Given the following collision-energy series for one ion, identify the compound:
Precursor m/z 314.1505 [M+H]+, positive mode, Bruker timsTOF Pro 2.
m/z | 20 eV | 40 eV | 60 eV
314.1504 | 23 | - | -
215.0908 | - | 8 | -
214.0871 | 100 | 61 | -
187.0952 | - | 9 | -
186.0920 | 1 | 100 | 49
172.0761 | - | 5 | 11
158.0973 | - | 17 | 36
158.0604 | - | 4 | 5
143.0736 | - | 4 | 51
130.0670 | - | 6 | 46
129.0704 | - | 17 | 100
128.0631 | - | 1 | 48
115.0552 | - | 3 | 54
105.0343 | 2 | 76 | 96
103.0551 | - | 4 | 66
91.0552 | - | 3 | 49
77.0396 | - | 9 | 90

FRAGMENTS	214.0871 C13H12NO2+, 186.0920 C12H12NO+, 172.0761 C11H10NO+, 158.0973 C11H12N+, 143.0736 C10H9N+, 130.0670 C9H8N+, 77.0396 C6H5+
FORMULA	C17H19N3O3
SMILES	O=C1CN(C(=O)CCCc2ncc(-c3ccccc3)o2)CCN1
NAME	4-[4-(5-phenyl-1,3-oxazol-2-yl)butanoyl]piperazin-2-one
